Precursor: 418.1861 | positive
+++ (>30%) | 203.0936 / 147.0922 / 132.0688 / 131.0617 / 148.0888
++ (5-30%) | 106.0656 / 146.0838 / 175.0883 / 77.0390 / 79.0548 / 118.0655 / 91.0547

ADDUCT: [M+H]+
CANDIDATE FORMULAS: C22H27NO7 (+0.2 ppm), C21H22F3N5O (+2.8 ppm), C18H32ClF3NO2P (-5.5 ppm), C23H25F2NO4 (+8.8 ppm), C13H32ClN7O2S2 (+9.8 ppm); 117 CHNOPSFCl formulas within 10 ppm
FORMULA: C21H22F3N5O
FRAGMENTS: 203.0936 C10H11N4O+; 91.0547 C7H7+; 77.0390 C6H5+
DIAGNOSTIC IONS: 91.0547 = benzyl/tropylium; 77.0390 = phenyl
GROUPS: amide; benzene ring; pyrazole; trifluoromethyl
SMILES: Cc1nn(C)c(C)c1-c1cc(C(=O)NC2CC(c3ccc(C(F)(F)F)cc3)C2)[nH]n1
INSTRUMENT: Bruker timsTOF Pro 2
COLLISION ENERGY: 60 eV
CCS: 214.8
